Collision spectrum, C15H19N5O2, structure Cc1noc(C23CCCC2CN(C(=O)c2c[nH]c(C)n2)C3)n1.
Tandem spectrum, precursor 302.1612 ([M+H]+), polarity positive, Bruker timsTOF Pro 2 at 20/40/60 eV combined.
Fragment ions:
#m/z int
81.045 8
81.071 2
109.040 83
110.097 8
165.103 4
194.129 58
302.162 100
Ion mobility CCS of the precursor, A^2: 171.0
